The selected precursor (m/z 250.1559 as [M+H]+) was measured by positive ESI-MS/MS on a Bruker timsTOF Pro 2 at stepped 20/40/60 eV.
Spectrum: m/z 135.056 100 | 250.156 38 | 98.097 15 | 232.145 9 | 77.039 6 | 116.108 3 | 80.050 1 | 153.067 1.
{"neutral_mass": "249.1477", "formula": "C13H19N3O2", "groups": "amide, alcohol, piperidine, pyrazole", "smiles": "CC1CC(O)CN(C(=O)c2n[nH]c3c2CCC3)C1"}
